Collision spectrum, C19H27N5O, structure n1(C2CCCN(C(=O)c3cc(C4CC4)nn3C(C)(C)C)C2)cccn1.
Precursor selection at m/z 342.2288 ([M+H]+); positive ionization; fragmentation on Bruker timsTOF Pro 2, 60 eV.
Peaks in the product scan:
abundant (> 30 %):
135.056
less abundant (5–30 %):
77.039, 84.081
CCS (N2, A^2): 185.6
